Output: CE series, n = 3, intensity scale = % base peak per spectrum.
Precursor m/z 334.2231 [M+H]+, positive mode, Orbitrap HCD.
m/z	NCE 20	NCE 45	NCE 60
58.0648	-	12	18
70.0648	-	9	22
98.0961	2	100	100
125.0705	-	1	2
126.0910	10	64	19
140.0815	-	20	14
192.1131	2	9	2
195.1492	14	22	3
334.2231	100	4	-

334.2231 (C17H28N5O2+) is most intense at low collision energy but is overtaken by 98.0961 (C6H12N+) at high collision energy.
Fragments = 195.1492 C11H19N2O+; 140.0815 C6H10N3O+; 126.0910 C7H12NO+; 98.0961 C6H12N+; 70.0648 C4H8N+; 58.0648 C3H8N+
Formula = C17H27N5O2
Smiles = CN1CCCC(C(=O)N2CCC(Oc3ccc(N(C)C)nn3)C2)C1
Name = (3-((6-(dimethylamino)pyridazin-3-yl)oxy)pyrrolidin-1-yl)(1-methylpiperidin-3-yl)methanone
